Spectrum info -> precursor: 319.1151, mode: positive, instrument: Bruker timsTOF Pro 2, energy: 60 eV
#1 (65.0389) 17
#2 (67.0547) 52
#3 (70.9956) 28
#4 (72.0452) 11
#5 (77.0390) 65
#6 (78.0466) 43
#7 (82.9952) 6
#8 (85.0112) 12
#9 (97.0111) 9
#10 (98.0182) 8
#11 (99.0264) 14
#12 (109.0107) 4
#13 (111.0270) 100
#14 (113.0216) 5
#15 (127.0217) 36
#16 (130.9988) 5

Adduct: [M+H]+
Neutral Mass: 318.1072
Formula: C13H22N2O3S2
Groups: amide, sulfonamide, thiophene
Name: 2-(2,5-dimethylthiophene-3-sulfonamido)-N,N,3-trimethylbutanamide
Smiles: c1(C)cc(S(=O)(=O)NC(C(=O)N(C)C)C(C)C)c(C)s1
